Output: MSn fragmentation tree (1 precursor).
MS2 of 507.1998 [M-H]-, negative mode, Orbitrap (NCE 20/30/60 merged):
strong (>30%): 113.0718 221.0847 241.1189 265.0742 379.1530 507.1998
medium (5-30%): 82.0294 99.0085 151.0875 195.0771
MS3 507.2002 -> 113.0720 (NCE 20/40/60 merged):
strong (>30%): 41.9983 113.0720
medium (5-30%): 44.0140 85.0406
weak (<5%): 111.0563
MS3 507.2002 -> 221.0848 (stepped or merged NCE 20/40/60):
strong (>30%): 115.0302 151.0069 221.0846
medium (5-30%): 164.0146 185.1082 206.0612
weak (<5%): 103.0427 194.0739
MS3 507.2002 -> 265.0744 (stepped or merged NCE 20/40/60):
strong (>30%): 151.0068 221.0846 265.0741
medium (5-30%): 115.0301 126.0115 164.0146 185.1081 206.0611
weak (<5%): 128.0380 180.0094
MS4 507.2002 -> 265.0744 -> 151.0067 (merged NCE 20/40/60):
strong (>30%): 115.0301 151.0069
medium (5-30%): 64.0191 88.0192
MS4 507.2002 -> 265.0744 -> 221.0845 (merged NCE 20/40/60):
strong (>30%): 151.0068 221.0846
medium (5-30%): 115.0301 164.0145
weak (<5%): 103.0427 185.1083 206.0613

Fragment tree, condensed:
C24H32ClN4O6- -(C19H23ClN2O5)-> C5H9N2O-
C24H32ClN4O6- -(C12H18N2O6)-> C12H14ClN2-
C24H32ClN4O6- -(C11H18N2O4)-> C13H14ClN2O2- -(C6H10O2)-> C7H4ClN2-
C24H32ClN4O6- -(C11H18N2O4)-> C13H14ClN2O2- -(CO2)-> C12H14ClN2-
Formula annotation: C24H33ClN4O6. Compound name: Belnacasan. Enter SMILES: CCOC1OC(=O)CC1NC(=O)C1CCCN1C(=O)C(NC(=O)c1ccc(N)c(Cl)c1)C(C)(C)C.
